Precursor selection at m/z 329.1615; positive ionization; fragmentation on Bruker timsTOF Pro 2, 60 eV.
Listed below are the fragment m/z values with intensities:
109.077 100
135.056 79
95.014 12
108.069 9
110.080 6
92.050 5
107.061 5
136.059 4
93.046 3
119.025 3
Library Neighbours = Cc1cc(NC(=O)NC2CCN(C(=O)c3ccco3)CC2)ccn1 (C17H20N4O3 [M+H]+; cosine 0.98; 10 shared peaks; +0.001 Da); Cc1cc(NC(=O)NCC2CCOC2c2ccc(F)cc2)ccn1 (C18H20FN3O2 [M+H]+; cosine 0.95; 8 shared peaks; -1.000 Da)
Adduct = [M+H]+
Neutral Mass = 328.1535
Candidate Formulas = C11H26Cl2N6O (-0.9 ppm), C17H20N4O3 (+2.1 ppm), C11H22F2N4O5 (-4.9 ppm); 43 CHNOPSFCl formulas within 10 ppm
Formula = C17H20N4O3
Name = 1-[1-(furan-2-carbonyl)piperidin-4-yl]-3-(3-methylpyridin-4-yl)urea
Smiles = Cc1cnccc1NC(=O)NC1CCN(C(=O)c2ccco2)CC1
